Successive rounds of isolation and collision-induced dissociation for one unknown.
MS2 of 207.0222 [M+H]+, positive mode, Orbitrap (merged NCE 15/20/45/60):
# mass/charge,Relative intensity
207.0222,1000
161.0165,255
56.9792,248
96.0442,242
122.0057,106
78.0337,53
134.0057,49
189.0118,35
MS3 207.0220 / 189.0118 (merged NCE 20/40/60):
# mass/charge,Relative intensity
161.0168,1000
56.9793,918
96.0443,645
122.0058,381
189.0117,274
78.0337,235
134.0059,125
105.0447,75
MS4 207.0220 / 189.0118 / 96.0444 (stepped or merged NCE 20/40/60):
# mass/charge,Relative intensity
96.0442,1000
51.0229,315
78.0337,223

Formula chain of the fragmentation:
C9H7N2O2S+, minus H2O gives C9H5N2OS+
Formula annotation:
C9H6N2O2S
Annotated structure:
O=C(O)c1csc(-c2ccccn2)n1
